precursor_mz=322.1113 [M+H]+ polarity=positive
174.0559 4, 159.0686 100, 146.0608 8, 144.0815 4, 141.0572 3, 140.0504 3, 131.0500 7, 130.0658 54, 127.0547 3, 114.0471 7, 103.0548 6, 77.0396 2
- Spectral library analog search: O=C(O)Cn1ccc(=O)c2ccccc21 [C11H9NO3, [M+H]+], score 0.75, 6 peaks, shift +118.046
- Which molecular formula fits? C16H19NO4S
- Note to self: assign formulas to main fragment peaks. 159.0686 C10H9NO+, 144.0815 C10H10N+, 140.0504 C10H6N+, 130.0658 C9H8N+, 114.0471 C9H6+
- What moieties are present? phenol, aniline nitrogen, sulfonamide, benzene ring
- Molecular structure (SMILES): O=S(=O)(CC1CCCCO1)Nc1cccc2cccc(O)c12
- Proposed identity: N-(8-hydroxynaphthalen-1-yl)-1-(oxan-2-yl)methanesulfonamide
- Instrument: Bruker timsTOF Pro 2
- Collision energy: 60 eV
- Collision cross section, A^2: 169.5
